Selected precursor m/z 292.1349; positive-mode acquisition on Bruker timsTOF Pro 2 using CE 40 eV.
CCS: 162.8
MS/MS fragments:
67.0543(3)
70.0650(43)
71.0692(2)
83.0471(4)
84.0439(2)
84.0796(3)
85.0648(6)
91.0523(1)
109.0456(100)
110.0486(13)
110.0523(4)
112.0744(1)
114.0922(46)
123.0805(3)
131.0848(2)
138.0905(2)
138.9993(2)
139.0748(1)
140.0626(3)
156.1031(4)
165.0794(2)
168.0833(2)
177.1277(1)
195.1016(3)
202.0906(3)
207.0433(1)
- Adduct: [M+H-H2O]+
- Which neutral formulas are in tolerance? C16H20FNO4 (+1.8 ppm), C9H17F6N5 (-2.0 ppm), C11H20F5NO3 (+6.0 ppm), C6H19ClF3N9 (-7.2 ppm), C9H23N7OS2 (-7.6 ppm); 31 CHNOPSFCl formulas within 10 ppm
- Elemental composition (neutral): C16H20FNO4
- Interpreted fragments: 114.0922 C6H12NO+; 109.0456 C7H6F+; 70.0650 C4H8N+
- What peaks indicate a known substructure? 109.0456 = fluorobenzyl
- Connectivity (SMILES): O=C(O)CCN(C(=O)Cc1ccc(F)cc1)C1CCOCC1
